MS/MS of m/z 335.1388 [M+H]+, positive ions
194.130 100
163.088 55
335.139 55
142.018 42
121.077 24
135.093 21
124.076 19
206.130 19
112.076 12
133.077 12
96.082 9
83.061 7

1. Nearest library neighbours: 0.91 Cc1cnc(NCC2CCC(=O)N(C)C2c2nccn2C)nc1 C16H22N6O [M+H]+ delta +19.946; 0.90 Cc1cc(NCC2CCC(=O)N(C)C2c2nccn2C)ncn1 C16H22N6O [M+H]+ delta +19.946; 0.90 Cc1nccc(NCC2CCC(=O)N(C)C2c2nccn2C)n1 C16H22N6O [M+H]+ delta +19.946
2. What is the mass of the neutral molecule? 334.1309
3. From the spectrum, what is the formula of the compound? C15H19ClN6O
4. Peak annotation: 194.130 C10H16N3O+, 142.018 C5H5ClN3+, 121.077 C7H9N2+
5. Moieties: lactam, imidazole, pyrimidine, aryl chloride
6. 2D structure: C1(CNc2ncc(Cl)cn2)CCC(=O)N(C)C1c1nccn1C
7. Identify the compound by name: (5R,6S)-5-{[(5-chloropyrimidin-2-yl)amino]methyl}-1-methyl-6-(1-methyl-1H-imidazol-2-yl)piperidin-2-one
8. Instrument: Bruker timsTOF Pro 2
9. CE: 20/40/60 eV combined
10. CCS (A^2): 175.5
